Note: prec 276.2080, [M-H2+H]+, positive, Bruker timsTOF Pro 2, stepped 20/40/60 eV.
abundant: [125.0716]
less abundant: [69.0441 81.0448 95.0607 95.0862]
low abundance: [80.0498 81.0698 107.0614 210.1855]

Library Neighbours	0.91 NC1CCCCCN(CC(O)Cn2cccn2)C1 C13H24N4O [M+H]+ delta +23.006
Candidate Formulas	C14H32NO2P (-2.5 ppm), C15H32ClNO (-3.1 ppm), C16H27N3O (+3.5 ppm); 6 CHNOPSFCl formulas within 10 ppm
Formula	C16H27N3O
Fragments	125.0716 C6H9N2O+; 81.0448 C4H5N2+; 69.0441 C3H5N2+
Smiles	OC(CN1CCCC1C1CCCCC1)Cn1cccn1
